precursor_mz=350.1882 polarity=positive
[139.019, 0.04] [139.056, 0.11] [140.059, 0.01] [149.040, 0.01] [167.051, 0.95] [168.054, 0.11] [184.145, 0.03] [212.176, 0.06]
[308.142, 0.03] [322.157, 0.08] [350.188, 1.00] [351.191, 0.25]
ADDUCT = [M+H]+
NEUTRAL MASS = 349.1802
FORMULA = C18H24FN3O3
FRAGMENTS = 322.157 C16H21FN3O3+, 308.142 C15H19FN3O3+, 167.051 C9H8FO2+, 139.056 C8H8FO+, 139.019 C7H4FO2+
RDBE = 8
SMILES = O=C1NC2CN(C(=O)c3cccc(F)c3OCC)CCC2N1C(C)C
INSTRUMENT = Bruker timsTOF Pro 2
COLLISION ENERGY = 20 eV
CCS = 171.1
